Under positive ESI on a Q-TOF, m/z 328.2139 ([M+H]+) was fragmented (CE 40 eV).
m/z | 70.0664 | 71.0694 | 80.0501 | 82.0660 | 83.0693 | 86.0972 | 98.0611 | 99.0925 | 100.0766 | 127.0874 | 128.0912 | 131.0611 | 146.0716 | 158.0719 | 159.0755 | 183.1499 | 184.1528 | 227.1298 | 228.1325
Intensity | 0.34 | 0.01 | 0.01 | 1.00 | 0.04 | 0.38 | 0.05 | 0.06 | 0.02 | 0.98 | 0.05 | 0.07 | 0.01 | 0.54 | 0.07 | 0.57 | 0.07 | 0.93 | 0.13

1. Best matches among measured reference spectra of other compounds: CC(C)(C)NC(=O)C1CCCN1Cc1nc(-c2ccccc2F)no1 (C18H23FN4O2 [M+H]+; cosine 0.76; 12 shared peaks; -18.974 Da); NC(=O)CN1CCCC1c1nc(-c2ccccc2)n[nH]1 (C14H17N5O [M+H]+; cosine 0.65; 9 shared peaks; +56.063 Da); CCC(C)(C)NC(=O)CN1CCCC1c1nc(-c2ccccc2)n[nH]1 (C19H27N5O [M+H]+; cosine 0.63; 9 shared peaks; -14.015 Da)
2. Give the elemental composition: C18H25N5O
3. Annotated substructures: amide, tertiary amine, benzene ring, pyrrolidine
4. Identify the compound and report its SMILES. CC(C)(C)NC(=O)C1CCCN1Cc1ncnn1-c1ccccc1
